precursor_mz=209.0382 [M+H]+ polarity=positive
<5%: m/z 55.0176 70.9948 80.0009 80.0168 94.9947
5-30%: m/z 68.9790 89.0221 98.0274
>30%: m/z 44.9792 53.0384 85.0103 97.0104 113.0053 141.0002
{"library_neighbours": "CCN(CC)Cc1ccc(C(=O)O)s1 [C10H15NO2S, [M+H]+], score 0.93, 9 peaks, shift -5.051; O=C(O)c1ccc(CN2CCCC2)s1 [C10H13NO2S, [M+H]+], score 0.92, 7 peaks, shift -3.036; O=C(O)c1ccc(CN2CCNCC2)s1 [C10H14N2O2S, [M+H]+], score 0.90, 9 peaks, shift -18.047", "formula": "C9H8N2O2S", "rdbe": "7", "groups": "carboxylic acid, thiophene, pyrazole", "smiles": "O=C(O)c1ccc(Cn2cccn2)s1", "instrument": "Orbitrap ID-X", "collision_energy": "60% (normalized)"}
